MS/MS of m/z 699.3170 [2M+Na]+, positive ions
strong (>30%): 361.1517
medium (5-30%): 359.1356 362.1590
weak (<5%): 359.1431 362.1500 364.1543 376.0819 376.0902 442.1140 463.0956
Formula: C20H22N2O3
Instrument: Bruker timsTOF Pro 2
Collision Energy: 40 eV
Ccs: 264.8
